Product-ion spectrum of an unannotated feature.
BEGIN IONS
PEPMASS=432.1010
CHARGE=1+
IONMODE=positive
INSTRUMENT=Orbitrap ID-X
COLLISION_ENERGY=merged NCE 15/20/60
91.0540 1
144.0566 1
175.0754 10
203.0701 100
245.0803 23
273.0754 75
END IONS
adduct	[M+H]+
formula	C22H19ClFNO5
smiles	CC(=O)Oc1cc(C)cc2oc(=O)c(CC(=O)NCc3c(F)cccc3Cl)c(C)c12
name	3-{2-[(2-chloro-6-fluorobenzyl)amino]-2-oxoethyl}-4,7-dimethyl-2-oxo-2H-chromen-5-yl acetate
